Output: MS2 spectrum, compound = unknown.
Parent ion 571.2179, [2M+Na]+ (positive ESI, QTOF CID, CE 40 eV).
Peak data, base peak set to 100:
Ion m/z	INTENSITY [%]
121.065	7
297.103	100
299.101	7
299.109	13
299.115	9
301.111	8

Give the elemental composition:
C15H18N2OS
Title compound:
1-(1-benzothiophene-3-carbonyl)-4-methylpiperidin-4-amine
What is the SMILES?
CC1(N)CCN(C(=O)c2csc3ccccc23)CC1
